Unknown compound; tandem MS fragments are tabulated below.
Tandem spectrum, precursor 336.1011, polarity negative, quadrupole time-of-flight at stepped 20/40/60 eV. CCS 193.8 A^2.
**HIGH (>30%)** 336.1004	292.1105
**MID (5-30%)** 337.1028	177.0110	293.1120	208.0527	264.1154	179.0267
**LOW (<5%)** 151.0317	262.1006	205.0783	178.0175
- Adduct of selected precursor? [M-H]-
- What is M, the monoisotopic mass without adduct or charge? 337.1081
- Precursor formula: C17H19ClNO4-
- List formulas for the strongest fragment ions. 292.1105 C16H19ClNO2-; 264.1154 C15H19ClNO-; 262.1006 C15H17ClNO-; 208.0527 C11H11ClNO-; 179.0267 C10H8ClO-; 177.0110 C10H6ClO-; 151.0317 C9H8Cl-
- Formula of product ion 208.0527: C11H11ClNO-
- Detected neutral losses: CO2 (carbon dioxide) to 292.1105
- Formula: C17H20ClNO4
- Sum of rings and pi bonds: 8
- Functional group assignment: carboxylic acid, amide, benzene ring, aryl chloride
- SMILES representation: O=C(O)CN(C(=O)C1CC1c1cccc(Cl)c1)C1CCOCC1
